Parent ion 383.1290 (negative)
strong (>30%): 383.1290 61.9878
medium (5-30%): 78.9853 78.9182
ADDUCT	[M+Cl]-
FORMULA	C17H21FN4O3
RDBE	9
SMILES	Cc1noc(C)c1CC(=O)NC1CCC(Oc2ncc(F)cn2)CC1
INSTRUMENT	Orbitrap ID-X
COLLISION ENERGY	NCE 15%
